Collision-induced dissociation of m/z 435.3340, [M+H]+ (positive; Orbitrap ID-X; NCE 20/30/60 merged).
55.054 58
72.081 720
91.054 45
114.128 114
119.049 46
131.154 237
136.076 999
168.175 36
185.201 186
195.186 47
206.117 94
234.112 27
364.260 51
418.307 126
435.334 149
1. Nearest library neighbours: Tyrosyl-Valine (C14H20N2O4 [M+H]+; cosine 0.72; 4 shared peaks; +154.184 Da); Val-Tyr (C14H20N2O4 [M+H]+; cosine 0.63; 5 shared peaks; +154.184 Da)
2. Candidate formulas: C21H43FN4O4 (-0.3 ppm), C24H42N4O3 (+2.4 ppm), C24H50O2S2 (+3.5 ppm), C24H42F4N2 (-3.9 ppm); 11 CHNOPSFCl formulas within 5 ppm
3. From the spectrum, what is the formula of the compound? C24H42N4O3
4. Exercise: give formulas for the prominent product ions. 418.307 C24H40N3O3+; 185.201 C11H25N2+; 136.076 C8H10NO+; 131.154 C7H19N2+; 72.081 C4H10N+
5. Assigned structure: CCCC(=O)NC(Cc1ccc(O)cc1)C(=O)NCCCCCCCNCCCCN
6. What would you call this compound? Philanthotoxin-74
